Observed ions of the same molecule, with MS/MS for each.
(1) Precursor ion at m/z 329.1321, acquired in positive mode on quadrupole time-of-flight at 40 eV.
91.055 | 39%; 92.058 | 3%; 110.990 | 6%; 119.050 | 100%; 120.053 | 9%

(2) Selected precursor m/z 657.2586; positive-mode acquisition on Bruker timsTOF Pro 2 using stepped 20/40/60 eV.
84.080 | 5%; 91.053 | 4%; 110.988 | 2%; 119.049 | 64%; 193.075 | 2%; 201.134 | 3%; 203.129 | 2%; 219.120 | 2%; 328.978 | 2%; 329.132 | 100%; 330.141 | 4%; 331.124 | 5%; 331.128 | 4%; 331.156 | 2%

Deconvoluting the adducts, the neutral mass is 328.1248 from 329.1321 as [M+H]+, 328.1257 from 657.2586 as [2M+H]+.
Assigned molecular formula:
C18H20N2O2S
Major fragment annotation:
from the [M+H]+ precursor, 119.050 C8H7O+; 110.990 C5H3OS+; 91.055 C7H7+
Predicted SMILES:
Cc1ccc(C(=O)N2CCC(NC(=O)c3ccsc3)CC2)cc1
